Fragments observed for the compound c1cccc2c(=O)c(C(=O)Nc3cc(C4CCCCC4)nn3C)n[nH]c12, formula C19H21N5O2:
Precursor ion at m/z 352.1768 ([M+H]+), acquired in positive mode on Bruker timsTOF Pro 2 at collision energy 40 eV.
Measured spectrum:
strong (>30%): 173.0349 [C9H5N2O2+] 145.0399 [C8H5N2O+] 180.1499 [C10H18N3+] 98.0716 [C4H8N3+] 206.1290 [C11H16N3O+]
medium (5-30%): 352.1774 [C19H22N5O2+] 147.0556 [C8H7N2O+] 181.1445
CCS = 191.7
